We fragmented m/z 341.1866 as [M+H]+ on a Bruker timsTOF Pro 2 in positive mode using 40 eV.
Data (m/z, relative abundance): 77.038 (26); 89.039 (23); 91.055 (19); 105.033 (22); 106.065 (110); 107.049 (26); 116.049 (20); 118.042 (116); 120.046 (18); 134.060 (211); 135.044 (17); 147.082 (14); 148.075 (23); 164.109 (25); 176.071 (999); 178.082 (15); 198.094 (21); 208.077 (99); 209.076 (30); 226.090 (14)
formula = C20H24N2O3
smiles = CC(=O)NCc1ccc(C(=O)Nc2cc(C(C)(C)C)ccc2O)cc1
